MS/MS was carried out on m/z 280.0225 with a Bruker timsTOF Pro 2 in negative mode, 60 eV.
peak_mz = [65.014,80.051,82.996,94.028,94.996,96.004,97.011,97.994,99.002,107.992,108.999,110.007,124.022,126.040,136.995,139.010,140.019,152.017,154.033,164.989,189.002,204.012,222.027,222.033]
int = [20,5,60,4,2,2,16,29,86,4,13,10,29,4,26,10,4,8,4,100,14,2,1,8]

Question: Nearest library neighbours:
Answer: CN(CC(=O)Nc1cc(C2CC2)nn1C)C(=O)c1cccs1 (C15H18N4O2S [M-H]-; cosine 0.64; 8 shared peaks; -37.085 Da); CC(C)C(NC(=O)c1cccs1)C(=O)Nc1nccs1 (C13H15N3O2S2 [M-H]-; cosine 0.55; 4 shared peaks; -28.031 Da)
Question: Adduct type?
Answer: [M-H]-
Question: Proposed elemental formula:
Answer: C11H11N3O2S2
Question: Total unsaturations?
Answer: 8
Question: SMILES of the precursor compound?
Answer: CN(CC(=O)Nc1nccs1)C(=O)c1ccsc1
